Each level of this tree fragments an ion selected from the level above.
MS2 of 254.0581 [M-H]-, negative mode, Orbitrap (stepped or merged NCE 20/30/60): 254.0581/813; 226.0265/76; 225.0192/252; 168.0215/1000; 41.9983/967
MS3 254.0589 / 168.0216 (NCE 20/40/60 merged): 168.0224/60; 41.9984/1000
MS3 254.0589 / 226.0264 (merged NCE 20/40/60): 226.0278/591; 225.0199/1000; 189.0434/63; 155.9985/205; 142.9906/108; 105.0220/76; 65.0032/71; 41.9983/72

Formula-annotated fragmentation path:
C12H13ClNO3-, minus C4H6O2 gives C8H7ClNO-
C12H13ClNO3-, minus C2H4 gives C10H9ClNO3-
Q: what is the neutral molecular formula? C12H14ClNO3. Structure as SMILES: Cc1cc(Cl)ccc1C(=O)NC(C)CC(=O)O.
